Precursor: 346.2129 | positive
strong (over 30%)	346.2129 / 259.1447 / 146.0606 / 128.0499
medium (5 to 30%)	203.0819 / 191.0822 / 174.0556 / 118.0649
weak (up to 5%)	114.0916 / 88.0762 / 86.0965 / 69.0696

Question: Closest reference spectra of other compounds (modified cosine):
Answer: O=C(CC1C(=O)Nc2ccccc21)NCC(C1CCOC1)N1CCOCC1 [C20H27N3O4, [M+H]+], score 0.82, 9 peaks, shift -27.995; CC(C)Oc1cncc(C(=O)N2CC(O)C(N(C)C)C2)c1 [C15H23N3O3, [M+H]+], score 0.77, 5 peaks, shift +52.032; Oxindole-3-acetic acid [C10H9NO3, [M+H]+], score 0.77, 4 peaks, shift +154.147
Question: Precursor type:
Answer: [M+H]+
Question: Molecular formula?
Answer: C19H27N3O3
Question: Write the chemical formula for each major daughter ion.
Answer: 259.1447 C15H19N2O2+, 146.0606 C9H8NO+, 128.0499 C9H6N+
Question: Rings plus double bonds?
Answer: 8
Question: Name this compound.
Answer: N-[3-methyl-2-(morpholin-4-yl)butyl]-2-oxo-1,2,3,4-tetrahydroquinoline-4-carboxamide
Question: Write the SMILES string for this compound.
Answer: CC(C)C(CNC(=O)C1CC(=O)Nc2ccccc21)N1CCOCC1
Question: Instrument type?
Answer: Bruker timsTOF Pro 2
Question: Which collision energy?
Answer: 20/40/60 eV combined
Question: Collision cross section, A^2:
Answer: 177.1
